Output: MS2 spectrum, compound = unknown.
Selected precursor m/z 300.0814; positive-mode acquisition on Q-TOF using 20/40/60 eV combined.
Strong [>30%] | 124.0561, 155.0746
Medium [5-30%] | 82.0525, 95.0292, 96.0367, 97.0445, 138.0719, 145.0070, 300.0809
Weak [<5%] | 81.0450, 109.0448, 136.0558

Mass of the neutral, [M+H]+ basis: 300.0814 - 1.0073 = 299.0741 Da
10 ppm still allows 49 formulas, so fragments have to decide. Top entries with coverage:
C10H8F3N7O -0.4 ppm, 100%
C12H14FN3O3S +0.4 ppm, 100%
C12H12ClF2N5 -2.7 ppm, 100%
C7H9F4N7O2 -4.2 ppm, 100%
Fragments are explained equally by C12H14FN3O3S and C10H8F3N7O; identified formula C12H14FN3O3S (+0.4 ppm, RDBE 7).
Fragments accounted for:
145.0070 C4H5N2O2S+, loss of C8H10FNO
138.0719 C8H9FN+, loss of C4H6N2O3S
136.0558 C8H7FN+, loss of C4H8N2O3S
124.0561 C7H7FN+, loss of C5H8N2O3S
97.0445 C6H6F+, loss of C6H9N3O3S
96.0367 C6H5F+, loss of C6H10N3O3S
95.0292 C6H4F+, loss of C6H11N3O3S
82.0525 C4H6N2+, loss of C8H9FNO3S
81.0450 C4H5N2+, loss of C8H10FNO3S
Substructures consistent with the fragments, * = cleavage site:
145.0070 *S(=O)(=O)c1cnn(C)c1
138.0719 *CCN(*)c1cccc(F)c1
136.0558 *CCN(*)c1cccc(F)c1
124.0561 *CN(*)c1cccc(F)c1
Record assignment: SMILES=Cn1cc(S(=O)(=O)N(CCO)c2cccc(F)c2)cn1; formula=C12H14FN3O3S
